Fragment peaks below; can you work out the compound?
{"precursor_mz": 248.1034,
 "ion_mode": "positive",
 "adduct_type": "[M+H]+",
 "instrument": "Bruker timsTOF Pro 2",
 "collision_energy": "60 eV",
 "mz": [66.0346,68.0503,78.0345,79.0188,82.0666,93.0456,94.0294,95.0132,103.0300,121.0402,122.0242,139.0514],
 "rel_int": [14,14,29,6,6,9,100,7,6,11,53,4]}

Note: [M+H]+ assumed; M = 248.1034 - 1.0073 = 247.0961 Da.
Accurate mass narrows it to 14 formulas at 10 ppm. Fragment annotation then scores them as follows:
C12H13N3O3 +1.7 ppm, 100%
C9H14FN3O4 -2.9 ppm, 73%
C7H14ClN7O +5.2 ppm, 93%
Since C12H13N3O3 explains more fragment intensity than any rival, it was chosen (+1.7 ppm, RDBE 8).
Explained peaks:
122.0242 C6H4NO2+, loss of C6H10N2O
121.0402 C6H5N2O+, loss of C6H9NO2
94.0294 C5H4NO+, loss of C7H10N2O2
93.0456 C5H5N2+, loss of C7H9NO3
78.0345 C5H4N+, loss of C7H10N2O3
68.0503 C4H6N+, loss of C8H8N2O3
66.0346 C4H4N+, loss of C8H10N2O3
Fragmentation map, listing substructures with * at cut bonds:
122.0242 *C(=O)c1ccc(O)nc1
121.0402 *NC(=O)c1ccc(*)nc1
94.0294 *c1ccc(O)nc1
78.0345 *c1ccc(*)nc1
Best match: N-[(3,5-dimethyl-1,2-oxazol-4-yl)methyl]-6-hydroxypyridine-3-carboxamide (C12H13N3O3), SMILES Cc1noc(C)c1CNC(=O)c1ccc(O)nc1
